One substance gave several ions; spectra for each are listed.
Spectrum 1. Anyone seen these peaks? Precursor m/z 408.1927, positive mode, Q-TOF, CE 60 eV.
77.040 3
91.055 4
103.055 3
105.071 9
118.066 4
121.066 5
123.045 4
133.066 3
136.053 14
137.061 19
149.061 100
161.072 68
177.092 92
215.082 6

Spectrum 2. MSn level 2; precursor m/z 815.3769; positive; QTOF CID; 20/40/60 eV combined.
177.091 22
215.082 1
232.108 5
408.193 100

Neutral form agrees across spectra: 407.1854 from 408.1927 as [M+H]+; 407.1848 from 815.3769 as [2M+H]+.
{"formula": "C23H25N3O4", "fragments": "from the [M+H]+ precursor, 177.092 C11H13O2+, 161.072 C9H9N2O+, 149.061 C9H9O2+, 137.061 C8H9O2+, 105.071 C8H9+", "name": "N-[2-(2,3-dihydro-1,4-benzodioxin-6-yl)propan-2-yl]-3-(8-methyl-4-oxo-3,4-dihydroquinazolin-3-yl)propanamide", "smiles": "c1(=O)c2cccc(C)c2ncn1CCC(=O)NC(C)(C)c1ccc2c(c1)OCCO2"}
